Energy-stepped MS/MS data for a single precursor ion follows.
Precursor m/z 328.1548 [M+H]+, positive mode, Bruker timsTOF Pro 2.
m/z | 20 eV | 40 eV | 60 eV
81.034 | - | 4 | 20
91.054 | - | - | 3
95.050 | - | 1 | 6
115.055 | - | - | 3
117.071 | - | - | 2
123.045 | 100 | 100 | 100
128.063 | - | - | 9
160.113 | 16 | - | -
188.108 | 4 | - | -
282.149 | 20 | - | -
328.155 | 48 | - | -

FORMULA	C19H21NO4
SMILES	Cc1cc(C(=O)N2CCC(C(=O)O)(c3ccccc3)CC2)c(C)o1
